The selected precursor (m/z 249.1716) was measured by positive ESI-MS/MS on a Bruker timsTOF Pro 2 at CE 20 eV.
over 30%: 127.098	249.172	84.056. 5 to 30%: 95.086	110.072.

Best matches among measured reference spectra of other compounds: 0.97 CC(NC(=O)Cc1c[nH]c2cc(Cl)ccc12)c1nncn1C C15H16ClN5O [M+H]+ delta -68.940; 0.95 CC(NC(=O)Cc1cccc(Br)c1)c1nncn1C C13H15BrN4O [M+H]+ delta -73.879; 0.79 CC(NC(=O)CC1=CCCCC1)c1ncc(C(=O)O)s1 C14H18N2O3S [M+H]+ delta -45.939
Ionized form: [M+H]+
Possible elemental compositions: C10H21FN4O2 (-2.1 ppm), C13H20N4O (+2.5 ppm), C13H28S2 (+4.4 ppm), C12H25ClN2O (-4.9 ppm); 6 CHNOPSFCl formulas within 10 ppm
Composition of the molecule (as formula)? C13H20N4O
Putative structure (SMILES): CC(NC(=O)C1CC=CCC1C)c1nncn1C
